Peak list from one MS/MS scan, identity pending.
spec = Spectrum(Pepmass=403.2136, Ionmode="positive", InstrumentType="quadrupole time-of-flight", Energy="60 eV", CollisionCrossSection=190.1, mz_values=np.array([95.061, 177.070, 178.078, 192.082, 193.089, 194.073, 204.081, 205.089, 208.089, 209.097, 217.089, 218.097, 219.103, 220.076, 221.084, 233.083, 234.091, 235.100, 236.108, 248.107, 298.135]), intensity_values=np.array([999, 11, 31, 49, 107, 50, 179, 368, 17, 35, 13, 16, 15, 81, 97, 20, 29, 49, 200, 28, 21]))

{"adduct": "[M+H]+", "precursor_ion": "C24H27N4O2+", "fragments": "236.108 C16H14NO+; 205.089 C15H11N+; 204.081 C15H10N+; 193.089 C14H11N+; 95.061 C5H7N2+", "formula": "C24H26N4O2", "smiles": "COc1ccc(-c2[nH]c3ccccc3c2CCC(=O)N(C)Cc2cnn(C)c2)cc1"}
